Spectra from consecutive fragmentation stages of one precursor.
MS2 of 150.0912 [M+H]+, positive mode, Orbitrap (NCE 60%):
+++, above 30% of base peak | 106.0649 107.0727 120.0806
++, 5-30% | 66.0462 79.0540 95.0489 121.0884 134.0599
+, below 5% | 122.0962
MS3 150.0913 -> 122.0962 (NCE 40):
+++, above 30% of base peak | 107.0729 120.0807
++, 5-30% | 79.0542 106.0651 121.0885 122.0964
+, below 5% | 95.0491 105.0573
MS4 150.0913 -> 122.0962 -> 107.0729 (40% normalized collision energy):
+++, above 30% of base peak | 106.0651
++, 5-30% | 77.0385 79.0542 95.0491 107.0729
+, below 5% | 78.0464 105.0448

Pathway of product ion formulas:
C9H12NO+ -(CO)-> C8H12N+ -(CH3)-> C7H9N+
Based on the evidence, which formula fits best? C9H11NO
Output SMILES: CN(C)c1ccc(C=O)cc1
What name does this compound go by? 4-(DIMETHYLAMINO)BENZALDEHYDE
